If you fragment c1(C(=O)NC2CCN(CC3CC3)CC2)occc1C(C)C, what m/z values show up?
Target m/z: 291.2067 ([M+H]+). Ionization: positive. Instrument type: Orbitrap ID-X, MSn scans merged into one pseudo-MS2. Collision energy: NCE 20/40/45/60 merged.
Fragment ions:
  291.2069/1.00 C17H27N2O2+
  138.1276/0.44 C9H16N+
  55.0541/0.35 C4H7+
  137.0596/0.24 C8H9O2+
  84.0805/0.23 C5H10N+
  110.0965/0.21 C7H12N+
  220.1334/0.20 C13H18NO2+
  91.0542/0.09 C7H7+
  109.0284/0.08
  56.0494/0.05 C3H6N+
  53.0386/0.04 C4H5+
  41.0386/0.04 C3H5+
